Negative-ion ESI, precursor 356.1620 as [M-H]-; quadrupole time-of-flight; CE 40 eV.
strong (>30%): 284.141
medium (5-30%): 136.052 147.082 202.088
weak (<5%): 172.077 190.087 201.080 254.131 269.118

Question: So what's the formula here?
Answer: C19H23N3O4
Question: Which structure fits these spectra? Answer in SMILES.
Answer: Cc1nn(CCC(=O)O)c(C)c1NC(=O)c1cccc(C2CCOC2)c1
